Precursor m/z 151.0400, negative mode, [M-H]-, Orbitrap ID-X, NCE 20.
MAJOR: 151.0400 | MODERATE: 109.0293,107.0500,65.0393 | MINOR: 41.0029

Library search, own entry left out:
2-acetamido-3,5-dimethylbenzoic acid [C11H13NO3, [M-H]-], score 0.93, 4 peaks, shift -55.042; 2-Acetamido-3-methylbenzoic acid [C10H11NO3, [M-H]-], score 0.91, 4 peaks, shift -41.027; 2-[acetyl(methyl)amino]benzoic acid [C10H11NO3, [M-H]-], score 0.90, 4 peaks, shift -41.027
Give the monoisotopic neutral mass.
152.0473
Which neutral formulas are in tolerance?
C8H8O3 (-0.4 ppm), C6H10F2S (+1.0 ppm)
So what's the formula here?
C8H8O3
Structure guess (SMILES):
CC(=O)c1cc(O)cc(O)c1
Which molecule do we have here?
3',5'-Dihydroxyacetophenone
